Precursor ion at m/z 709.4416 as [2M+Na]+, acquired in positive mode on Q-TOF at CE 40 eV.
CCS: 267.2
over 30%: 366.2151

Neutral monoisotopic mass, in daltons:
343.2260
What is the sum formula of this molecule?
C20H29N3O2
Write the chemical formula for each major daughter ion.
366.2151 C20H29N3NaO2+
RDBE:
8
